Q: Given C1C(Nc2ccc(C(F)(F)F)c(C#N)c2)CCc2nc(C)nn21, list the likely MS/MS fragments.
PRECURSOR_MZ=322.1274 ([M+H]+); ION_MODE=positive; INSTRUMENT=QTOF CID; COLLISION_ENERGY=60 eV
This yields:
```text
	[110.0714,25]
	[125.0201,24]
	[134.0715,31]
	[136.0872,78]
	[152.0311,100]
	[153.0399,19]
	[155.0608,37]
	[158.0405,34]
	[159.0375,18]
	[165.0451,27]
	[173.0505,18]
	[179.0519,25]
	[185.0516,39]
	[192.0680,19]
	[199.0673,20]
	[205.0576,54]
```
Collision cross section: 173.1
